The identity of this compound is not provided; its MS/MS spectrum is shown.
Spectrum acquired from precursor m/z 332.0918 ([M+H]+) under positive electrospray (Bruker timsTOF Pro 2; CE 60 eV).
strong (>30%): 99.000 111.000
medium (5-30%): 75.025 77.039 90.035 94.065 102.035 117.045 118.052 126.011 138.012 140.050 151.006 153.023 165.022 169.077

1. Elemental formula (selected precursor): C15H15ClN5O2+
2. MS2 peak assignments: 118.052 C7H6N2+, 117.045 C7H5N2+, 111.000 C6H4Cl+, 77.039 C6H5+, 75.025 C6H3+
3. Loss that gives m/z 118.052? C8H9ClN3O2
4. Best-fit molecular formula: C15H14ClN5O2
5. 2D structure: CC1(Cn2cc(-c3nc(-c4ccccc4Cl)no3)nn2)COC1
